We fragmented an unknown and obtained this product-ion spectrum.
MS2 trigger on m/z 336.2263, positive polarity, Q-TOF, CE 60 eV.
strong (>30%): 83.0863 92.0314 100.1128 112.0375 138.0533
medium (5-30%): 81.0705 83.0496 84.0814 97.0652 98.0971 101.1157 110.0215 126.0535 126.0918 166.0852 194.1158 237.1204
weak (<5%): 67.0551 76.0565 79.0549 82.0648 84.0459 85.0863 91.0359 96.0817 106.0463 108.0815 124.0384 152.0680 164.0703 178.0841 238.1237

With [M+H]+ as the ion type, we get M = 336.2263 - 1.0073 = 335.2190.
Candidates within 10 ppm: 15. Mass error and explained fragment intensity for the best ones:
C16H28F3N3O +1.7 ppm, 97%
C14H25N9O +2.4 ppm, 90%
C13H29N5O5 +6.4 ppm, 63%
Peak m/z 92.0314 is consistent with C3H4F2N+, a subformula of C16H28F3N3O but not of C14H25N9O.
C16H28F3N3O is favoured by the fragmentation data (+1.7 ppm; RDBE 3).
Taking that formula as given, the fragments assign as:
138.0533 C5H7F3N+, loss of C11H22N2O
112.0375 C3H5F3N+, loss of C13H24N2O
100.1128 C6H14N+, loss of C10H15F3N2O
92.0314 C3H4F2N+, loss of C13H25FN2O
83.0863 C6H11+, loss of C10H18F3N3O
Possible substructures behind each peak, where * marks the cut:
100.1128 *N1CCC(C)CC1
83.0863 *CCC(C)CC*
Our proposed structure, C1CC(C)CCN1C(=O)NCCC1CCN(CC(F)(F)F)CC1, matches the formula C16H28F3N3O.
